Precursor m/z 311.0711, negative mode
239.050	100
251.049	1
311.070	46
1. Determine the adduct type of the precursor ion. [M-H]-
2. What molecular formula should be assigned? C13H16N2O5S
3. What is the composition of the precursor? C13H15N2O5S-
4. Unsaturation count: 7
5. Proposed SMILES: O=C(O)CCNS(=O)(=O)c1ccc2c(c1)CCCC(=O)N2
6. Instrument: Bruker timsTOF Pro 2
7. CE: 20 eV
8. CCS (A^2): 165.7
